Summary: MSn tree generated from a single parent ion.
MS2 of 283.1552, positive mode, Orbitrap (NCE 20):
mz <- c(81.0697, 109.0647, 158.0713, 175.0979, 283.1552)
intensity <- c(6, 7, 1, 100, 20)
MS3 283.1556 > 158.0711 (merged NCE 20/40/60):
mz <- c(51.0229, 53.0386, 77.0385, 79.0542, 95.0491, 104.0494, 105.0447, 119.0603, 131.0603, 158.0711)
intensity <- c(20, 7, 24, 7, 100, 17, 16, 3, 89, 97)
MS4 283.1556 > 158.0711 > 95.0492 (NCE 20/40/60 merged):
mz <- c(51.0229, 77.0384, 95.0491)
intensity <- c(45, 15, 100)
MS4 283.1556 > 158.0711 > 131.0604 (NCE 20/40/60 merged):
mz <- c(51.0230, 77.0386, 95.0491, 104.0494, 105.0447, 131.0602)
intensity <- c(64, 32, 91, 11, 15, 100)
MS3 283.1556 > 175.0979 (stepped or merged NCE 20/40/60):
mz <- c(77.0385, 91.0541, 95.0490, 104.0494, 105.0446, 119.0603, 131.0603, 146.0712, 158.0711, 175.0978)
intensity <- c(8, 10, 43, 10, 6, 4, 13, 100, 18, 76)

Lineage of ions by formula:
C16H19N4O+ -(C7H11NO)-> C9H8N3+ -(CHN)-> C8H7N2+
C16H19N4O+ -(C7H8O)-> C9H11N4+
1. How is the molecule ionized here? [M+H]+
2. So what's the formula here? C16H18N4O
3. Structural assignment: O=C(NCc1nncn1-c1ccccc1)C1CC12CCC2
